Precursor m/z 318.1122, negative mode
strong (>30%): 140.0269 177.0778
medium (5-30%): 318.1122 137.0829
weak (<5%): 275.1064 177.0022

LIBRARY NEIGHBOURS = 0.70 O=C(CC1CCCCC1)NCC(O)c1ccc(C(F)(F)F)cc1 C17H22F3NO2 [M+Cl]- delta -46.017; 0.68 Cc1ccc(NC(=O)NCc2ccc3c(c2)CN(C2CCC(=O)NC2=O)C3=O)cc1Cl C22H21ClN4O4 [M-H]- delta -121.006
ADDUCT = [M-H]-
CANDIDATE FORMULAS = C9H19F2N3O7 (+1.2 ppm), C15H18ClN5O (-1.6 ppm), C12H21N3O5S (-2.2 ppm), C16H13N7O (+4.1 ppm); 27 CHNOPSFCl formulas within 5 ppm
FORMULA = C15H18ClN5O
PRECURSOR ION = C15H17ClN5O-
FRAGMENTS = 177.0778 C8H9N4O-, 140.0269 C7H7ClN-, 137.0829 C6H9N4-
SMILES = Cc1ccc(NC(=O)NCc2ccnc(N(C)C)n2)cc1Cl
INSTRUMENT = Orbitrap ID-X
COLLISION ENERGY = merged NCE 15/20/60
